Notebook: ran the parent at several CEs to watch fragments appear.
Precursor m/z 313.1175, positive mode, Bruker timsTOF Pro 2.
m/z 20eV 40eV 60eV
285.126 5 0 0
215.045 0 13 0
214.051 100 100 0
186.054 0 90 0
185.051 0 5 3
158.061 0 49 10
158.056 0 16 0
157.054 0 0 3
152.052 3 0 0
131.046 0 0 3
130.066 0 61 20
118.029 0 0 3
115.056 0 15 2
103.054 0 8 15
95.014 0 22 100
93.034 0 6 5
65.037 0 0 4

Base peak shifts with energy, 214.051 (C12H8NO3+) first, then 95.014 (C5H3O2+) at the top of the ramp.
So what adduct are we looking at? [M+H-CH3OH]+. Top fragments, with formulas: 214.051 C12H8NO3+; 186.054 C11H8NO2+; 158.061 C10H8NO+; 95.014 C5H3O2+. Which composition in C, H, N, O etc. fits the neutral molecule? C18H20N2O5. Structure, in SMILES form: CC(CC)(NC(=O)c1cccc(NC(=O)c2ccco2)c1)C(=O)OC. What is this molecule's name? methyl 2-{[3-(furan-2-amido)phenyl]formamido}-2-methylbutanoate.
